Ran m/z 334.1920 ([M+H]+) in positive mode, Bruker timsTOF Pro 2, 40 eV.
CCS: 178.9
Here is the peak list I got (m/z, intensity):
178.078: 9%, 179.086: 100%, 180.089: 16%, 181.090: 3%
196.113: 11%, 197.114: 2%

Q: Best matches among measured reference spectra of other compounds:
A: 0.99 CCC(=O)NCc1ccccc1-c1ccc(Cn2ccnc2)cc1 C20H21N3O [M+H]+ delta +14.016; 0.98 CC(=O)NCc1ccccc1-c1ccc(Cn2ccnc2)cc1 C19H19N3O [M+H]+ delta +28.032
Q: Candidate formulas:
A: C8H22F3N9O2 (-0.4 ppm), C21H23N3O (+1.8 ppm), C10H26ClF2N7O (-2.5 ppm), C10H23N9O4 (-7.7 ppm); 26 CHNOPSFCl formulas within 10 ppm
Q: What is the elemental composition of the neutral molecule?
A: C21H23N3O
Q: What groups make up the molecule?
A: amide, benzene ring, imidazole
Q: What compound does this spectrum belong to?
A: N-({4'-[(1H-imidazol-1-yl)methyl]-[1,1'-biphenyl]-2-yl}methyl)-2-methylpropanamide
Q: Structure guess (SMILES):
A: CC(C)C(=O)NCc1ccccc1-c1ccc(Cn2ccnc2)cc1
